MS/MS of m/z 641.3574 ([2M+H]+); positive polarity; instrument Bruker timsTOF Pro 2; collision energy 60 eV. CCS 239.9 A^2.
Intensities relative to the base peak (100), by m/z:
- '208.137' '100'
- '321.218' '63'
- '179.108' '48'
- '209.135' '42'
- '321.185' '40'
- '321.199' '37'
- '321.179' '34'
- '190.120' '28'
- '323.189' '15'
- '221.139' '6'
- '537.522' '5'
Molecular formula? C17H24N2O4
What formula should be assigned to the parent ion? C34H49N4O8+
Annotate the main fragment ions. 321.179 C17H25N2O4+; 179.108 C11H15O2+
What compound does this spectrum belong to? 7,8-dimethoxy-3-(morpholine-2-carbonyl)-2,3,4,5-tetrahydro-1H-3-benzazepine
Which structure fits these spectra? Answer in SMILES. COc1cc2c(cc1OC)CCN(C(=O)C1CNCCO1)CC2
